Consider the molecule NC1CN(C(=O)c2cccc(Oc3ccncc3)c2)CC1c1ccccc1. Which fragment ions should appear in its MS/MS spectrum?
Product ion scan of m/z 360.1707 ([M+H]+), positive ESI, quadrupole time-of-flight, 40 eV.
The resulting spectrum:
198.0557 [100] (C12H8NO2+)
360.1715 [58] (C22H22N3O2+)
170.0606 [46] (C11H8NO+)
256.1087 [13] (C14H14N3O2+)
142.0661 [9] (C10H8N+)
343.1440 [5] (C22H19N2O2+)
115.0547 [4] (C9H7+)
215.0821 [4] (C12H11N2O2+)
238.0984 [3] (C14H12N3O+)
227.0822 [3] (C13H11N2O2+)
200.0709 [2] (C12H10NO2+)
